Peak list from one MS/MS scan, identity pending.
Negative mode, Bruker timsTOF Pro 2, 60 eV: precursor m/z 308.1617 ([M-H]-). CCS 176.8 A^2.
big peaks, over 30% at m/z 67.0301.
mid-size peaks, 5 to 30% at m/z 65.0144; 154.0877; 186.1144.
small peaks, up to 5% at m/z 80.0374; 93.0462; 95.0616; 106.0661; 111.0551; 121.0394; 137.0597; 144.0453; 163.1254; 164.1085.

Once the [M-H]- adduct is accounted for, M = 308.1617 + 1.0073 = 309.1690 Da.
10 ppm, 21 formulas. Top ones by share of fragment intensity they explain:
C15H23N3O4 +0.4 ppm, 100%
C11H19N9O2 +9.1 ppm, 100%
C15H24ClN5 -9.9 ppm, 100%
Fragment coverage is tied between C15H23N3O4 and C11H19N9O2; the assignment is C15H23N3O4 (+0.4 ppm, RDBE 6).
Assigned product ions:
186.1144 C9H16NO3-, loss of C6H6N2O
164.1085 C10H14NO-, loss of C5H8N2O3
154.0877 C8H12NO2-, loss of C7H10N2O2
67.0301 C3H3N2-, loss of C12H19NO4
65.0144 C3HN2-, loss of C12H21NO4
Everything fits 2-(3-methoxycyclohexyl)-2-[2-(1H-pyrazol-1-yl)propanamido]acetic acid, C15H23N3O4, SMILES COC1CCCC(C(NC(=O)C(C)n2cccn2)C(=O)O)C1.
